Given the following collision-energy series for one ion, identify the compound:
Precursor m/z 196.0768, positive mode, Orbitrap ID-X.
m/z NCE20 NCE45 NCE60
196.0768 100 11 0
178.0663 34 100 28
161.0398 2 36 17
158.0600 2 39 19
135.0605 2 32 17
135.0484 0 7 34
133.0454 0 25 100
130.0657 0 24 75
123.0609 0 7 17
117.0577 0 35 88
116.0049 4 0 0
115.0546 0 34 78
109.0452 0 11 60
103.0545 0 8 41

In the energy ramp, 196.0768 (C10H11FNO2+) starts as the base peak and 133.0454 (C9H6F+) ends as it.
adduct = [M+H]+
formula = C10H10FNO2
smiles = O=C(O)c1ccc(F)c2c1CNCC2
